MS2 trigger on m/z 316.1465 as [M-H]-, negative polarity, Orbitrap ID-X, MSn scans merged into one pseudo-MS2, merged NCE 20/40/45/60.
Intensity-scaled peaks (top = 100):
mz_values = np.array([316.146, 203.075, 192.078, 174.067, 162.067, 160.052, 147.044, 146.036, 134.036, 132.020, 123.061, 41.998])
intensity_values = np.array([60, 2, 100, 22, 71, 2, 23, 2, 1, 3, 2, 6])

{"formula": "C17H20FN3O2", "groups": "amide; benzene ring; pyrazole; aryl fluoride", "smiles": "Cc1cc(C(=O)Nc2cc(C3CCOCC3)[nH]n2)cc(C)c1F"}
